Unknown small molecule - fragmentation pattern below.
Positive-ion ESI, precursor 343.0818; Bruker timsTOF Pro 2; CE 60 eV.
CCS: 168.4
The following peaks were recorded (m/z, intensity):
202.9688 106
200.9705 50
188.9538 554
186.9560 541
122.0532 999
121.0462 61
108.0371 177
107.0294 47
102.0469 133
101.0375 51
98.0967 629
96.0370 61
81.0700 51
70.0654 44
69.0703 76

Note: [M+H]+ assumed; M = 343.0818 - 1.0073 = 342.0745 Da.
Elemental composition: C15H20BrFN2O, +0.6 ppm, RDBE 6.
Here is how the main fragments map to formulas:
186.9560 C7H5BrF+, loss of C8H16N2O
122.0532 C8H7F+, loss of C7H14BrN2O
121.0462 C8H6F+, loss of C7H15BrN2O
108.0371 C7H5F+, loss of C8H16BrN2O
102.0469 C8H6+, loss of C7H15BrFN2O
101.0375 C8H5+, loss of C7H16BrFN2O
98.0967 C6H12N+, loss of C9H9BrFNO
96.0370 C6H5F+, loss of C9H16BrN2O
69.0703 C5H9+, loss of C10H12BrFN2O
The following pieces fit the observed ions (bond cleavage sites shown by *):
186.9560 *Cc1ccc(Br)cc1F
122.0532 *CCc1ccc(*)cc1F
121.0462 *CCc1ccc(*)cc1F
108.0371 *Cc1ccc(*)cc1F
The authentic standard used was 1-(4-amino-2-methylpiperidin-1-yl)-3-(4-bromo-2-fluorophenyl)propan-1-one, C15H20BrFN2O, SMILES CC1CC(N)CCN1C(=O)CCc1ccc(Br)cc1F.
